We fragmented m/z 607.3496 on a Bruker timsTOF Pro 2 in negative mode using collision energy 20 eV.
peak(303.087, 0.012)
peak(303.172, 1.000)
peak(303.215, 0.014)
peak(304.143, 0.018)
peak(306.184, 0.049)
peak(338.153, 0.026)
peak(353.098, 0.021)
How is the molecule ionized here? [2M-H]-
What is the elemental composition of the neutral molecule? C17H24N2O3
Note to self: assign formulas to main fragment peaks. 303.172 C17H23N2O3-
